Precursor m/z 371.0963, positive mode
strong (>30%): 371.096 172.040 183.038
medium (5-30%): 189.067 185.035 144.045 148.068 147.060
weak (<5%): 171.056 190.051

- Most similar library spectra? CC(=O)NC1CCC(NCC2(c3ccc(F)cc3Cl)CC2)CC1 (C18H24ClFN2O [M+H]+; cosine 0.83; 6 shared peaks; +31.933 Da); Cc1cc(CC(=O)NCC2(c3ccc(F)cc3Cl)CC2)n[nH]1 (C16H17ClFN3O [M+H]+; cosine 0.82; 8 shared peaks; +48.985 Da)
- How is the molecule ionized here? [M+H]+
- Candidate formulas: C17H19FO6S (+1.0 ppm), C20H16ClFN2O2 (+1.6 ppm), C13H23Cl2F3O4 (-9.5 ppm); 148 CHNOPSFCl formulas within 10 ppm
- Elemental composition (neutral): C20H16ClFN2O2
- Major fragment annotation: 189.067 C10H9N2O2+; 183.038 C10H9ClF+; 172.040 C10H6NO2+; 148.068 C10H9F+; 147.060 C10H8F+; 144.045 C9H6NO+
- Which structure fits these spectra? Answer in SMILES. O=C(NC1CC(c2ccc(F)c(Cl)c2)C1)c1cc2ccccc2c(=O)[nH]1
- Which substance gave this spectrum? 1-oxo-N-[(1r,3r)-3-(3-chloro-4-fluorophenyl)cyclobutyl]-1,2-dihydroisoquinoline-3-carboxamide
- Which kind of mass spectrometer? Bruker timsTOF Pro 2
- Collision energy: 20 eV
- CCS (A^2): 197.3
